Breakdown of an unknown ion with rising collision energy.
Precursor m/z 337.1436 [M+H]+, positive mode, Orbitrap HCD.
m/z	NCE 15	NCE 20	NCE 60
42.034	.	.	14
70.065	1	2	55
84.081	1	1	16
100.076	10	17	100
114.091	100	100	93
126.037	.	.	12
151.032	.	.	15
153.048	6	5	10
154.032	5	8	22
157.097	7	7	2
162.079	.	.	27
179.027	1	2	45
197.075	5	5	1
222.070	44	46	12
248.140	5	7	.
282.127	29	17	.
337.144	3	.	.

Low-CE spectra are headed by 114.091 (C6H12NO+); high-CE spectra are headed by 100.076 (C5H10NO+).
{"formula": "C14H20N6O2S", "smiles": "Cc1sc(-n2cnnn2)c(C(=O)NCCN2CCOCC2)c1C"}
